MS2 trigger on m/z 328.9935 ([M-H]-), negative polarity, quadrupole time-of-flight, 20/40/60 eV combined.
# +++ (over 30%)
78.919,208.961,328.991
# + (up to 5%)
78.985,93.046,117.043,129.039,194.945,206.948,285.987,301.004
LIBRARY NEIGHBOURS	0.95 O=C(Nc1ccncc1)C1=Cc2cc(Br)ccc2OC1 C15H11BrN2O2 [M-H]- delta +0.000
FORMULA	C15H11BrN2O2
FRAGMENTS	208.961 C9H6BrO-, 93.046 C5H5N2-, 78.919 Br-
DIAGNOSTIC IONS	78.919 = bromide
RDBE	11
SMILES	O=C(Nc1ccccn1)C1=Cc2cc(Br)ccc2OC1
NAME	6-bromo-N-(pyridin-2-yl)-2H-chromene-3-carboxamide
